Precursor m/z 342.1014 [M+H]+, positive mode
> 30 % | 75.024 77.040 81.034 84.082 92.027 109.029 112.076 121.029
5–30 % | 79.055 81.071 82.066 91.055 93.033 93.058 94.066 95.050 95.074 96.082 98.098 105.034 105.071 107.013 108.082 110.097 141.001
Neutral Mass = 341.0933
Formula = C15H19NO6S
Diagnostic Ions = 77.040 = phenyl
Rdbe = 7
Smiles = CC1(C)OCC2CC21NS(=O)(=O)c1ccc(OCC(=O)O)cc1
Instrument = Bruker timsTOF Pro 2
Collision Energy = 60 eV
Ccs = 174.3
